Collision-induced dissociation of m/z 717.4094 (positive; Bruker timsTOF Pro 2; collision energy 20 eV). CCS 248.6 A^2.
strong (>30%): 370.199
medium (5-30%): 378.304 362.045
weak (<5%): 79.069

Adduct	[2M+Na]+
Neutral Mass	347.2097
Formula	C20H29NO4
